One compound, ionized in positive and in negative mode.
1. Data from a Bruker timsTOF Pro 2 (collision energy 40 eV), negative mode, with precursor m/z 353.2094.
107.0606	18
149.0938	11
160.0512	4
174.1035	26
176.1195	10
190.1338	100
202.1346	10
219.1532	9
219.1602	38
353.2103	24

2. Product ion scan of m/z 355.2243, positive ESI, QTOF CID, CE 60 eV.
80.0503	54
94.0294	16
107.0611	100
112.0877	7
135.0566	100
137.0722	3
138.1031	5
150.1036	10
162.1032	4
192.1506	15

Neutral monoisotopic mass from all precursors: 354.2167 from 353.2094 as [M-H]-, 354.2170 from 355.2243 as [M+H]+.
formula: C19H26N6O
fragments: from the [M+H]+ precursor, 192.1506 C11H18N3+; 150.1036 C8H12N3+; 135.0566 C7H7N2O+; 107.0611 C6H7N2+; 80.0503 C5H6N+
smiles: Cc1ncc(C(=O)N2CC(c3nc(C(C)C)n[nH]3)C(C3CC3)C2)c(C)n1
